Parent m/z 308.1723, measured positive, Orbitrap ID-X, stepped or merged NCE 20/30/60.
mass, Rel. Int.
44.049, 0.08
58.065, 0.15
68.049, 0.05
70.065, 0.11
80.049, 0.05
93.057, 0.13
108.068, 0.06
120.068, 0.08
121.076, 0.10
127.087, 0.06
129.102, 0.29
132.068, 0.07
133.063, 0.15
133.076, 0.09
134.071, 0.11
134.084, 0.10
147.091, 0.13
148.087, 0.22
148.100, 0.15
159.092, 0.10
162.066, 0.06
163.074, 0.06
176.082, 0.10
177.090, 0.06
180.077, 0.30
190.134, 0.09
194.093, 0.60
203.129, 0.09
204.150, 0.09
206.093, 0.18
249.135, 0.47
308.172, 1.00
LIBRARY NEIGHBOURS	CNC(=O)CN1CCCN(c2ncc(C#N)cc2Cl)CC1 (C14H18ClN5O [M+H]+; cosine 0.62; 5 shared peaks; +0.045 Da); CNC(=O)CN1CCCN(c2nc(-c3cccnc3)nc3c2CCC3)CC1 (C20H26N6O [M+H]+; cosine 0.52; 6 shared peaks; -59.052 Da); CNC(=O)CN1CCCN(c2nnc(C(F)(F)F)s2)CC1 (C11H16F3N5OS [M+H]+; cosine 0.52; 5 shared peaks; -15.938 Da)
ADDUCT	[M+H]+
CANDIDATE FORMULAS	C14H21N5O3 (+1.9 ppm), C13H26ClN3O3 (-4.1 ppm), C9H22ClN9O (+4.7 ppm); 7 CHNOPSFCl formulas within 5 ppm
FORMULA	C14H21N5O3
PRECURSOR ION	C14H22N5O3+
FRAGMENTS	249.135 C12H17N4O2+, 194.093 C9H12N3O2+, 180.077 C8H10N3O2+
SMILES	CNC(=O)CN1CCCN(c2nccc(C)c2[N+](=O)[O-])CC1
